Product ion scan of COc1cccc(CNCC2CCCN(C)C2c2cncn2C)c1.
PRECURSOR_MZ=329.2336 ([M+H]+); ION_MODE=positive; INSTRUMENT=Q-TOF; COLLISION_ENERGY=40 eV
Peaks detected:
# S [above 30% of base peak]
180.1501 [C10H18N3+], 98.0974 [C6H12N+], 121.0655 [C8H9O+], 149.1078 [C9H13N2+], 110.0971 [C7H12N+]
# M [5-30%]
83.0614 [C4H7N2+], 150.1004, 95.0614 [C5H7N2+], 97.0769 [C5H9N2+]
# W [below 5%]
135.0924 [C8H11N2+], 91.0554 [C7H7+], 84.0822 [C5H10N+]
